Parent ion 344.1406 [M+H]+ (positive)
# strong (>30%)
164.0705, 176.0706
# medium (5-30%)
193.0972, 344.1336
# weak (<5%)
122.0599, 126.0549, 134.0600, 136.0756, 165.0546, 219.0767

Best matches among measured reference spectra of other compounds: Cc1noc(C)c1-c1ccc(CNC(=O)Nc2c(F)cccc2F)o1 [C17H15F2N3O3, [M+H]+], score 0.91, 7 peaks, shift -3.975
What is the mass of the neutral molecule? 343.1332
State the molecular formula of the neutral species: C18H18FN3O3
Structure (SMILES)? Cc1noc(C)c1-c1ccc(CNC(=O)NCc2ccc(F)cc2)o1
MS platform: Orbitrap ID-X
CE: 20% (normalized)
